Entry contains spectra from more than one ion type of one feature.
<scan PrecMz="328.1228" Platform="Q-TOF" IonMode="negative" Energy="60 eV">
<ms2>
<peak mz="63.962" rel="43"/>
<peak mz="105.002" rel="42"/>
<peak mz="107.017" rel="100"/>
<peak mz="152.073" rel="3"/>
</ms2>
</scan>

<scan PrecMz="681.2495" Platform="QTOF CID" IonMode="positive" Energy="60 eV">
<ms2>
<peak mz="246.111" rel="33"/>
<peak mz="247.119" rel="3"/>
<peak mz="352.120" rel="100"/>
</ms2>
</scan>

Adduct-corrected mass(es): 329.1301 from 328.1228 as [M-H]-; 329.1301 from 681.2495 as [2M+Na]+.
Which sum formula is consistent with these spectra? C15H23NO5S
Interpreted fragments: from the [2M+Na]+ precursor, 352.120 C15H23NNaO5S+
Candidate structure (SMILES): O=C(N1CCC2(C(=O)O)CCCC12)C(C)(C)S(=O)(=O)C1CC1
